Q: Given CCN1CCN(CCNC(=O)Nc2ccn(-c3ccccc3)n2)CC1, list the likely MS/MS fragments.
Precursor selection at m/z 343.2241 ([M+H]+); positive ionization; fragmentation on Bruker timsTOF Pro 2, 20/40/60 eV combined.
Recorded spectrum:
84.0810 5
91.0548 2
116.0499 5
117.0564 2
118.0656 5
119.0620 4
131.0610 3
141.1394 15
143.0610 11
158.0719 4
158.1661 36
160.0879 6
184.1455 11
186.0673 99
229.1093 48
343.2249 100
Ion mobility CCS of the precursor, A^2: 190.6
